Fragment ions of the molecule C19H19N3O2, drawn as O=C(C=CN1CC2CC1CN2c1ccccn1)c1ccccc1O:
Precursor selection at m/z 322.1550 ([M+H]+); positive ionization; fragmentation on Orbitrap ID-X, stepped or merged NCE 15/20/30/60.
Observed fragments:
176.1186:100 147.0442:63 159.0919:29 121.0285:21 82.0652:11 145.0762:6 95.0604:5 202.1343:5
